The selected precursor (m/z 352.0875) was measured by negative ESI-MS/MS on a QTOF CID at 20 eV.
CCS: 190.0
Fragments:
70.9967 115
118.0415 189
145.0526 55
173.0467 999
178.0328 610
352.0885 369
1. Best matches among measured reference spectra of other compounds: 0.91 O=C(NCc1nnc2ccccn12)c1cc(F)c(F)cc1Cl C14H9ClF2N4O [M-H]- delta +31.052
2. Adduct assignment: [M-H]-
3. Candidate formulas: C17H15N5O2S (+0.4 ppm), C12H21ClF4NO2P (+3.7 ppm), C13H21ClFN3O3S (-8.0 ppm); 100 CHNOPSFCl formulas within 10 ppm
4. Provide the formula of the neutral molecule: C17H15N5O2S
5. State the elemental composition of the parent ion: C17H14N5O2S-
6. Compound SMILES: Cc1ccc(-c2nc(C)c(C(=O)NCc3nnc4ccccn34)s2)o1
